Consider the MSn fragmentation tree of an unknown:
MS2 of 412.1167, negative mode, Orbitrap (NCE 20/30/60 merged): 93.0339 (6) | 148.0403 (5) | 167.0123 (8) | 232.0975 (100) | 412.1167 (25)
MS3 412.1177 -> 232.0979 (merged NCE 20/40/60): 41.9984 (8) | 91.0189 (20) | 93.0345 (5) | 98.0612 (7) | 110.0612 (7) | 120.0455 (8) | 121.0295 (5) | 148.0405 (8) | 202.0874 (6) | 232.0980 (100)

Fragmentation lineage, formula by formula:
C20H19ClN5O3- -(C7H5ClN4)-> C13H14NO3-
Adduct: [M-H]-
Formula: C20H20ClN5O3
Smiles: O=C(NCc1ccc2c(c1)OCO2)C1CCCN(c2nnc3c(Cl)cccn23)C1
Name: N-[(2H-1,3-BENZODIOXOL-5-YL)METHYL]-1-{8-CHLORO-[1,2,4]TRIAZOLO[4,3-A]PYRIDIN-3-YL}PIPERIDINE-3-CARBOXAMIDE
